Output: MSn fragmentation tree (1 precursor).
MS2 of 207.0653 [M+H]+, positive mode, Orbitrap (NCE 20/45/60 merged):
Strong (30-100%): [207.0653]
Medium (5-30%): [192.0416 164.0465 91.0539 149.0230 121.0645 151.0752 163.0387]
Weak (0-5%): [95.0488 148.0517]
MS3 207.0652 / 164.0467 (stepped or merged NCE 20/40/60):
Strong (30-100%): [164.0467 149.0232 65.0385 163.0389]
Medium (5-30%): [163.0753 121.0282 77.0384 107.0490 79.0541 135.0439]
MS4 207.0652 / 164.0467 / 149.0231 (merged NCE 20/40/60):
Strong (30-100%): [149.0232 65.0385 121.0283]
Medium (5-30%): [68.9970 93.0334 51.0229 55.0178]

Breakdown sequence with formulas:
C11H11O4+, minus C2H3O gives C9H8O3+, minus CH3 gives C8H5O3+
Formula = C11H10O4
Smiles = c1(OC)cc(OC)cc2oc(=O)ccc12
Name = citropten
